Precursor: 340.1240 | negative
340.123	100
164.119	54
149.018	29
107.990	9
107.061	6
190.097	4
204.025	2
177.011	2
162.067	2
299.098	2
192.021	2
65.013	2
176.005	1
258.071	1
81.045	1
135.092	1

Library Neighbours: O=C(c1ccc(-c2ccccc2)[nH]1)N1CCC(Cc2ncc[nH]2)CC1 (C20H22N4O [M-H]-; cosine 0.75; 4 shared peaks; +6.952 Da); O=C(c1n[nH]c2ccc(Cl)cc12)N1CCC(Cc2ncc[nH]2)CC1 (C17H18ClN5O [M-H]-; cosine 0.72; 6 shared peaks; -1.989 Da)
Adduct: [M-H]-
Candidate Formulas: C17H19N5OS (+0.7 ppm), C9H20F5N5OS (+1.2 ppm), C15H21FN3O3P (+2.4 ppm); 54 CHNOPSFCl formulas within 10 ppm
Formula: C17H19N5OS
Fragments: 164.119 C9H14N3-; 149.018 C7H5N2S-; 107.061 C6H7N2-
Groups: amide; piperidine; thiophene; pyrazole
Smiles: Cc1n[nH]cc1C1CCN(C(=O)c2cc(-c3cccs3)n[nH]2)CC1
Instrument: Bruker timsTOF Pro 2
Collision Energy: 40 eV
Ccs: 203.5
